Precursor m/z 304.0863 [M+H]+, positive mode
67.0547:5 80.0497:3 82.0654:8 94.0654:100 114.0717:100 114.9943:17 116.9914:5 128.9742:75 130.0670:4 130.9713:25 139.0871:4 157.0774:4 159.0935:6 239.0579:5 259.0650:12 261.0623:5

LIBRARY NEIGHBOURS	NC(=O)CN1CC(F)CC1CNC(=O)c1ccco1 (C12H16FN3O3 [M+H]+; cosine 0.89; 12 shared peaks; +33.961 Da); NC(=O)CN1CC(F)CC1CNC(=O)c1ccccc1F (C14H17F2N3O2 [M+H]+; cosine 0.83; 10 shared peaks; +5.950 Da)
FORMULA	C12H15ClFN3O3
FRAGMENTS	259.0650 C11H13ClFN2O2+, 128.9742 C5H2ClO2+, 114.0717 C6H9FN+, 94.0654 C6H8N+, 82.0654 C5H8N+
NEUTRAL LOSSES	CH3NO (formamide (or NH3 + CO)) to 259.0650
GROUPS	amide, tertiary amine, pyrrolidine, furan, aryl chloride
SMILES	NC(=O)CN1CC(F)CC1CNC(=O)c1ccc(Cl)o1
NAME	N-{[(2S,4S)-1-(carbamoylmethyl)-4-fluoropyrrolidin-2-yl]methyl}-5-chlorofuran-2-carboxamide
INSTRUMENT	Bruker timsTOF Pro 2
COLLISION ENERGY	40 eV
CCS	165.8
